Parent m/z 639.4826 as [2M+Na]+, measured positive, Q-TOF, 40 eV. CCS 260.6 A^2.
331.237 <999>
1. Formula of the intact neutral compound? C18H32N2O2
2. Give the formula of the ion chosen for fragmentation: C36H64N4NaO4+
3. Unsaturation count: 4
